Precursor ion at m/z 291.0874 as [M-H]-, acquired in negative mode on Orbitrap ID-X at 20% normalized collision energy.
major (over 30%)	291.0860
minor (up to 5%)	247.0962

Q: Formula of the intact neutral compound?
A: C15H16O6
Q: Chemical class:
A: 2-benzopyrans
Q: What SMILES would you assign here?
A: COc1cc(O)c2c(c1)C1=CC(O)C(O)CC1(C)OC2=O
Q: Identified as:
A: Altenuene
Q: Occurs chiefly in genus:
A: Alternaria
